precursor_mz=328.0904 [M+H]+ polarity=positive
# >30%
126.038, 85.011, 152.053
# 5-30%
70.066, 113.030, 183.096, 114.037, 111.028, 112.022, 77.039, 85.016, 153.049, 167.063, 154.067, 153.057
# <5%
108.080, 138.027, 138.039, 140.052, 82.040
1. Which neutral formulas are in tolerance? C12H17N5O2S2 (+2.3 ppm), C14H15ClF5N (+5.5 ppm), C12H12ClF2N7 (+6.3 ppm), C8H15ClFN7O4 (-8.2 ppm), C10H8F3N9O (+8.4 ppm); 71 CHNOPSFCl formulas within 10 ppm
2. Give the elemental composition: C12H17N5O2S2
3. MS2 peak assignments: 183.096 C9H15N2S+; 152.053 C8H10NS+; 126.038 C6H8NS+; 113.030 C5H7NS+; 70.066 C4H8N+
4. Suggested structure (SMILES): Cc1nc2c(s1)C(N(C)S(=O)(=O)c1cn(C)nn1)CCC2
5. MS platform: Bruker timsTOF Pro 2
6. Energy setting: 60 eV
7. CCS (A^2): 171.9
